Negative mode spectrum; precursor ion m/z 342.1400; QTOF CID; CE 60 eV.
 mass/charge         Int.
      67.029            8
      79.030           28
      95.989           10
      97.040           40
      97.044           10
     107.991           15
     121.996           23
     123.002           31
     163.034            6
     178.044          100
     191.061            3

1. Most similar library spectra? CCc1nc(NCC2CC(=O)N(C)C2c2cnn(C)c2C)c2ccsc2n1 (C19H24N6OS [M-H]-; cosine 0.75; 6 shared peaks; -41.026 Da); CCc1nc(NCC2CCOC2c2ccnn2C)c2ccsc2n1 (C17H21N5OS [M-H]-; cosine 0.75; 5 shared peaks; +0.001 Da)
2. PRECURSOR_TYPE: [M-H]-
3. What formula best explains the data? C17H21N5OS
4. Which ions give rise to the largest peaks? 178.044 C8H8N3S-, 97.040 C4H5N2O-, 79.030 C4H3N2-
5. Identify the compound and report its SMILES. O1CCC(Nc2nc(CC)nc3sccc23)C1c1nccn1CC
